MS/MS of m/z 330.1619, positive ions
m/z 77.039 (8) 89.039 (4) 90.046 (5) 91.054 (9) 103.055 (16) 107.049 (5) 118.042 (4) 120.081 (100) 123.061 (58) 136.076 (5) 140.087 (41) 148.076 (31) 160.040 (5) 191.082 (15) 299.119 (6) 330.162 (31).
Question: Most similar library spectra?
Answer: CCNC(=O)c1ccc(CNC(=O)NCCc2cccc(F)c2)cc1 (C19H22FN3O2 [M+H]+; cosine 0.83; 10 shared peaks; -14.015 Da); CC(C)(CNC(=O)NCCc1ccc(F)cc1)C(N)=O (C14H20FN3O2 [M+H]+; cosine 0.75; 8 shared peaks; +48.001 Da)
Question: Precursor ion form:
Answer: [M+H]+
Question: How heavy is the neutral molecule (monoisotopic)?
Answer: 329.1540
Question: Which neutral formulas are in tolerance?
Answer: C18H20FN3O2 (+2.0 ppm), C11H28N3O4PS (+2.5 ppm), C13H29ClNO4P (+7.1 ppm), C16H19F4N3 (+9.5 ppm); 40 CHNOPSFCl formulas within 10 ppm
Question: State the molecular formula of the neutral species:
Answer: C18H20FN3O2
Question: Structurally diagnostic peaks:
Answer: 91.054 = benzyl/tropylium; 77.039 = phenyl
Question: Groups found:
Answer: amide; urea; benzene ring; aryl fluoride
Question: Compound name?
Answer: 4-[({[2-(4-fluorophenyl)ethyl]carbamoyl}amino)methyl]-N-methylbenzamide
Question: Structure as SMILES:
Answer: CNC(=O)c1ccc(CNC(=O)NCCc2ccc(F)cc2)cc1
Question: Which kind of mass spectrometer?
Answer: Bruker timsTOF Pro 2
Question: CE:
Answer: 20/40/60 eV combined
Question: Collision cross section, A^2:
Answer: 170.1
